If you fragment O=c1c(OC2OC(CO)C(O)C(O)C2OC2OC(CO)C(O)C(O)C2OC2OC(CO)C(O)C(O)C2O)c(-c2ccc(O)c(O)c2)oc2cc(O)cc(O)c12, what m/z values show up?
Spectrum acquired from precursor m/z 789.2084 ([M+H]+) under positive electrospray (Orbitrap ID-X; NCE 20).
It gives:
85.0280:34 127.0385:20 145.0493:68 163.0598:26 303.0502:999
